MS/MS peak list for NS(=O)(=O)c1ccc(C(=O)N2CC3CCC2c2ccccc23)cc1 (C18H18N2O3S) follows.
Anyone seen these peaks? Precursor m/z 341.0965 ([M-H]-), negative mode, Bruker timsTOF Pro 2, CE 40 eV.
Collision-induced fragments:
|| MZ || rel_int % || Ion ||
|| 92.050 || 17 || C6H6N- ||
|| 119.038 || 10 || C7H5NO- ||
|| 130.067 || 3 || C9H8N- ||
|| 135.056 || 28 ||  ||
|| 145.042 || 3 ||  ||
|| 147.056 || 82 ||  ||
|| 158.098 || 8 || C11H12N- ||
|| 184.078 || 2 || C12H10NO- ||
|| 249.106 || 6 ||  ||
|| 277.135 || 100 ||  ||
|| 278.118 || 2 ||  ||
|| 313.064 || 10 || C16H13N2O3S- ||
|| 341.097 || 68 || C18H17N2O3S- ||
